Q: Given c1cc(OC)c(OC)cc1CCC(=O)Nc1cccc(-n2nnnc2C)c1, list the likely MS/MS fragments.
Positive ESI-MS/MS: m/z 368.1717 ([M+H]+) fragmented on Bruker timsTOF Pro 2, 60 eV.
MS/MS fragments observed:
**Tall [over 30%]** 151.076 [C9H11O2+], 107.049 [C7H7O+], 148.087
**Medium [5 to 30%]** 80.050, 135.045 [C8H7O2+], 107.061, 91.055 [C7H7+]
